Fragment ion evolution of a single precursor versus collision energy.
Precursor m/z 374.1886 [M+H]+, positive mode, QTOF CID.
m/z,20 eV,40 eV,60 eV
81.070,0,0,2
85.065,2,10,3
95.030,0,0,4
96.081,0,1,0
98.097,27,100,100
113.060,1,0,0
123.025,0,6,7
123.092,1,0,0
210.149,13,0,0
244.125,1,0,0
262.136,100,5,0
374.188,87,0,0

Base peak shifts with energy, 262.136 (C14H17FN3O+) first, then 98.097 (C6H12N+) at the top of the ramp.
- Proposed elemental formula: C20H24FN3O3
- Which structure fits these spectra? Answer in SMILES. O=C(C1CCOCC1)N1CCCCCC1c1noc(-c2ccc(F)cc2)n1
- Structure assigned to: 2-[5-(4-fluorophenyl)-1,2,4-oxadiazol-3-yl]-1-(oxane-4-carbonyl)azepane
